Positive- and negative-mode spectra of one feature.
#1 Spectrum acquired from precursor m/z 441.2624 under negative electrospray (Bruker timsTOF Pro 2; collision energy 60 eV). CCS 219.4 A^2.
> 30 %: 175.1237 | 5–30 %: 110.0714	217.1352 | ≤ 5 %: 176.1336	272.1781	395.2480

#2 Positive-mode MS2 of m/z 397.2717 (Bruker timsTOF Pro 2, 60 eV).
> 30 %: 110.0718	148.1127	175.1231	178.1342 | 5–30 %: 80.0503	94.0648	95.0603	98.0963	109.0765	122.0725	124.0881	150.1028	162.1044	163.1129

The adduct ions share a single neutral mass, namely 396.2642 from 441.2624 as [M+HCOO]-, 396.2644 from 397.2717 as [M+H]+.
formula: C22H32N6O
fragments: from the [M+HCOO]- precursor, 272.1781 C16H22N3O-, 217.1352 C13H17N2O-, 176.1336 C11H16N2-, 175.1237 C11H15N2-, 110.0714 C5H8N3-
smiles: Cc1cc(N2CCCC(NC(=O)c3ccnc(N4CCCC(C)C4)c3)C2)n(C)n1
